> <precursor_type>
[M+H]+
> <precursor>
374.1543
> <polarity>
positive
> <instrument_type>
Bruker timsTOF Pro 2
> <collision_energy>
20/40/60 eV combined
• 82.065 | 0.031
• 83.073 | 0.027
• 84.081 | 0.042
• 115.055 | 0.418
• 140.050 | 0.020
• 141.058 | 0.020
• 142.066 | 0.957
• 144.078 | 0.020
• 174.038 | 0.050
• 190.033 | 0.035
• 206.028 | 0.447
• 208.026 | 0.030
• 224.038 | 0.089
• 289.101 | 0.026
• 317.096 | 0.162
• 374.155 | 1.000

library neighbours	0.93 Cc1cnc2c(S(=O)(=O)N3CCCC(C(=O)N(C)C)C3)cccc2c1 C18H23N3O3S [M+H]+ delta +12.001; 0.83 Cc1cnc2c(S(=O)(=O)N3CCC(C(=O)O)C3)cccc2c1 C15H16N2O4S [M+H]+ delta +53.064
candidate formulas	C12H23N9OS2 (+0.9 ppm), C19H23N3O3S (+2.7 ppm), C14H28ClNO8 (-8.9 ppm); 84 CHNOPSFCl formulas within 10 ppm
formula	C19H23N3O3S
rdbe	10
smiles	c1nc2c(S(=O)(=O)N3CCCC(C(=O)NC4CC4)C3)cccc2cc1C
